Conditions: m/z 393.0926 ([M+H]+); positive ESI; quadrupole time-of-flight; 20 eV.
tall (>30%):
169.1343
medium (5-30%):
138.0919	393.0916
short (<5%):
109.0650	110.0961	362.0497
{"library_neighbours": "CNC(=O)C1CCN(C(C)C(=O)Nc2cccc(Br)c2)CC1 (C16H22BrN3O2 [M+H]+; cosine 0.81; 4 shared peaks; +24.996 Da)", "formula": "C17H21BrN4O2", "groups": "amide; secondary amine; benzene ring; aryl bromide", "name": "2-({[5-(2-bromophenyl)-1,3,4-oxadiazol-2-yl]methyl}amino)-N-methylcyclohexane-1-carboxamide", "smiles": "CNC(=O)C1CCCCC1NCc1nnc(-c2ccccc2Br)o1"}
